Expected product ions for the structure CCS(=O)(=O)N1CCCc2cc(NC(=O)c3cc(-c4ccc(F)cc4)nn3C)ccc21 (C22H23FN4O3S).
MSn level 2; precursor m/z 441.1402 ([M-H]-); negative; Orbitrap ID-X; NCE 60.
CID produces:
mz 63.962; height 100
mz 93.001; height 99
mz 54.034; height 19
mz 120.025; height 6
mz 171.056; height 6
mz 64.970; height 6
mz 175.067; height 4
